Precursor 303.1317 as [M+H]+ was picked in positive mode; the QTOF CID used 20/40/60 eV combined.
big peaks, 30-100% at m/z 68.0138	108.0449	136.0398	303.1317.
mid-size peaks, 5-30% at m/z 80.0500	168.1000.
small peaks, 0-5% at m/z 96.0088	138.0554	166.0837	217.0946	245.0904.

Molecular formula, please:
C14H17F3N2O2
SMILES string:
O=C(c1conc1C1CC1)N1CCCC(CC(F)(F)F)C1
